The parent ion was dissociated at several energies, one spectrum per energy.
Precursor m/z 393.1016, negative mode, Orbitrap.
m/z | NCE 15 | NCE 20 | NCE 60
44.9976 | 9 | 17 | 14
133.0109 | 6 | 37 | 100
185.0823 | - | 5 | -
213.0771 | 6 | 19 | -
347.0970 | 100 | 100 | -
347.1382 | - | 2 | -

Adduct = [M+HCOO]-
Fragments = 347.0970 C19H15N4OS-; 213.0771 C11H9N4O-
Formula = C19H16N4OS
Smiles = Cn1cc(-c2ccc(CNC(=O)c3cc4ccccc4s3)cn2)cn1
